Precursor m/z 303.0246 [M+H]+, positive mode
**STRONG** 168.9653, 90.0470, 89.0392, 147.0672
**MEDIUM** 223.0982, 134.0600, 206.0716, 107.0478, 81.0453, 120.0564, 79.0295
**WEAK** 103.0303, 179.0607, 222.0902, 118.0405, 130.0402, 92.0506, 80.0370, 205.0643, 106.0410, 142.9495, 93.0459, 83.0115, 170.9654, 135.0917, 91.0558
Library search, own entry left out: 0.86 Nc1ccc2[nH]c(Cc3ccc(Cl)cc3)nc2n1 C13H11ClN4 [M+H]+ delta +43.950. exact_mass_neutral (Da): 302.0167. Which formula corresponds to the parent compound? C13H11BrN4. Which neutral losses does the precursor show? BrH (hydrogen bromide) to 223.0982. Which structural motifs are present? benzene ring; pyridine; imidazole; aryl bromide. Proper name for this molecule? 2-[(3-bromophenyl)methyl]-1H-imidazo[4,5-b]pyridin-5-amine. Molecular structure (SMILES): c1(Cc2nc3nc(N)ccc3[nH]2)cccc(Br)c1. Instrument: Bruker timsTOF Pro 2. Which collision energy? 60 eV. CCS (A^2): 163.8.
